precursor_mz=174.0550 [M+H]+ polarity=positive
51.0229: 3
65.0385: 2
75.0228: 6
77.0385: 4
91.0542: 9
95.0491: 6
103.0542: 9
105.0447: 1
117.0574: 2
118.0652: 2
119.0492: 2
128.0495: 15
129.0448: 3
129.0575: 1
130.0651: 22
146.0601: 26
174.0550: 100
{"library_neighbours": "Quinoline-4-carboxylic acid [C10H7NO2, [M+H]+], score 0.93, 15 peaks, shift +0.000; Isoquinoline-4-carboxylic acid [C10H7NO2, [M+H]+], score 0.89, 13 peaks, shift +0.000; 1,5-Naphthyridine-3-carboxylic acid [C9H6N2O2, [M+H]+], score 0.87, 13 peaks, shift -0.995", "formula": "C10H7NO2", "fragments": "146.0601 C9H8NO+; 130.0651 C9H8N+; 128.0495 C9H6N+; 77.0385 C6H5+", "smiles": "O=C(O)c1cnc2ccccc2c1", "name": "Quinoline-3-carboxylic acid", "reported_from": "Portulaca oleracea", "instrument": "Orbitrap ID-X, MSn scans merged into one pseudo-MS2", "collision_energy": "merged NCE 15/20/40/45/60"}
